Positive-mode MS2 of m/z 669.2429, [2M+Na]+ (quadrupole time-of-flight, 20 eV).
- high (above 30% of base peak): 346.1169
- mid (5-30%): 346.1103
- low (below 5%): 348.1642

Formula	C18H17N3O3
Fragments	346.1169 C18H17N3NaO3+
